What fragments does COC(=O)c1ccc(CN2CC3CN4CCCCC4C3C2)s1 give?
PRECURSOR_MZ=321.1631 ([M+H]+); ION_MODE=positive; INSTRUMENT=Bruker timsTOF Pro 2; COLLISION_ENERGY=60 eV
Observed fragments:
(127.0215, 100) "C6H7OS+";(155.0167, 45) "C7H7O2S+";(111.9980, 14) "C5H4OS+";(99.0266, 10) "C5H7S+";(136.1125, 10) "C9H14N+";(97.0108, 9) "C5H5S+";(84.0034, 6) "C4H4S+";(134.0973, 4) "C9H12N+";(98.0967, 4) "C6H12N+";(96.0038, 4) "C5H4S+";(122.0975, 3) "C8H12N+";(123.9974, 3) "C6H4OS+";(84.0826, 2) "C5H10N+";(94.9954, 2) "C5H3S+"
Ion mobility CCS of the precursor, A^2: 170.1
